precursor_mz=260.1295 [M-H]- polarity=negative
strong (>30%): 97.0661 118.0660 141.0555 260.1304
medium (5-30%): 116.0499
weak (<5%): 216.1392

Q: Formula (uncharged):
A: C15H19NO3
Q: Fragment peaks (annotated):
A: 141.0555 C7H9O3-; 118.0660 C8H8N-; 116.0499 C8H6N-; 97.0661 C6H9O-
Q: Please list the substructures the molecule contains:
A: carboxylic acid, amide, benzene ring
Q: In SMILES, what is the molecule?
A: CC(C)(CC(=O)O)CC(=O)N1CCc2ccccc21
Q: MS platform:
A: Bruker timsTOF Pro 2
Q: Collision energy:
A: 20 eV
Q: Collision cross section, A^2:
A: 165.0
